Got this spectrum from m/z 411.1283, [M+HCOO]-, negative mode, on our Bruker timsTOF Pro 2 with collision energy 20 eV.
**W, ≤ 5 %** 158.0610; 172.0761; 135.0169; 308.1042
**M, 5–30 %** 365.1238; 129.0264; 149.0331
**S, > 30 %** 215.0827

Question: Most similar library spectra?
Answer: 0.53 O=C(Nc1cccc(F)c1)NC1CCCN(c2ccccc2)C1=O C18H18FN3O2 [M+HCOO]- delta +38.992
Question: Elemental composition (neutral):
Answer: C17H17F3N4O2
Question: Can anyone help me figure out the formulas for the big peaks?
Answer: 365.1238 C17H16F3N4O2-, 215.0827 C12H11N2O2-, 158.0610 C10H8NO-, 149.0331 C5H4F3N2-, 129.0264 C5H3F2N2-
Question: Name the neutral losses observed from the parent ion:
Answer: CH2O2 (formic acid from the adduct) to 365.1238
Question: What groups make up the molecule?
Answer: amide; benzene ring; pyrazole; trifluoromethyl
Question: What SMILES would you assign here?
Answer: n1c(C(F)(F)F)ccn1CC(=O)N1Cc2ccccc2CC1C(=O)NC
Question: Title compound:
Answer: (3S)-N-methyl-2-{2-[3-(trifluoromethyl)-1H-pyrazol-1-yl]acetyl}-1,2,3,4-tetrahydroisoquinoline-3-carboxamide
